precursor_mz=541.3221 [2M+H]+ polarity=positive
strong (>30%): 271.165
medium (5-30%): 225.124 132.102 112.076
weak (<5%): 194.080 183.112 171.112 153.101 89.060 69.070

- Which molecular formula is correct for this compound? C13H22N2O4
- Annotate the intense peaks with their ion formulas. 271.165 C13H23N2O4+, 132.102 C6H14NO2+, 112.076 C6H10NO+
- RDB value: 4
- Can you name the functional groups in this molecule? ester; amide; lactam
- What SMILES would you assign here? CCOC(=O)CCN(C)C(=O)C1CCCCC(=O)N1
- What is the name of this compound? ethyl 3-[N-methyl-1-(7-oxoazepan-2-yl)formamido]propanoate
- Instrument: Bruker timsTOF Pro 2
- CE: 20/40/60 eV combined
- Collision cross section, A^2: 236.4
